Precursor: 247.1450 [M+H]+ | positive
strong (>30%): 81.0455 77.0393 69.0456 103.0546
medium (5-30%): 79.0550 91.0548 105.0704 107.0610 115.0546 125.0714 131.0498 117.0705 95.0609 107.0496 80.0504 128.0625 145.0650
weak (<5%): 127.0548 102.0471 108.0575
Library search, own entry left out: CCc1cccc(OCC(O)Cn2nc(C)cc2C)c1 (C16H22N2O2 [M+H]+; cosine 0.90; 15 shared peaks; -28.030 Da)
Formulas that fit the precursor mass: C12H23O3P (-3.1 ppm), C14H18N2O2 (+3.6 ppm), C9H19ClN6 (+7.1 ppm), C9H18F4N2O (+8.9 ppm), C7H15FN8O (+9.9 ppm); 8 CHNOPSFCl formulas within 10 ppm
Which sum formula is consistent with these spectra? C14H18N2O2
MS2 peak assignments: 107.0610 C6H7N2+; 105.0704 C8H9+; 103.0546 C8H7+; 91.0548 C7H7+; 81.0455 C4H5N2+; 79.0550 C6H7+; 77.0393 C6H5+; 69.0456 C3H5N2+
Which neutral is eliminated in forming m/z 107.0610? C8H12O2
Identify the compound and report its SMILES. c1(C)ccc(C)c(OCC(O)Cn2cccn2)c1
Instrument: Bruker timsTOF Pro 2
Which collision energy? 60 eV
Collision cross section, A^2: 158.5
